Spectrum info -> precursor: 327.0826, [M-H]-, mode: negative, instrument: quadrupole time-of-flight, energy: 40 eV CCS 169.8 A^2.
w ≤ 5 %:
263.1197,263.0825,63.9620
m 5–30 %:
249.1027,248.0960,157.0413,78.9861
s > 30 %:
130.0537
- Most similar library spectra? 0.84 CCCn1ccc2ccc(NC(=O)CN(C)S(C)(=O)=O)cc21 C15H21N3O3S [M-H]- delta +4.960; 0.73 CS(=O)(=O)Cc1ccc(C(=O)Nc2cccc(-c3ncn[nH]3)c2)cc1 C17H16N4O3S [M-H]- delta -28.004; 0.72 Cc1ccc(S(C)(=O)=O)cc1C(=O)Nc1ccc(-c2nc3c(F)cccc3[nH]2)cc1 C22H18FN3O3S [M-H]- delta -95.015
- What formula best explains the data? C17H16N2O3S
- Key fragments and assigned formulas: 249.1027 C16H13N2O-; 130.0537 C8H6N2-; 78.9861 CH3O2S-
- Present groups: amide; sulfone; benzene ring; indole
- Structure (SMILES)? CS(=O)(=O)Cc1ccc(C(=O)Nc2ccc3[nH]ccc3c2)cc1
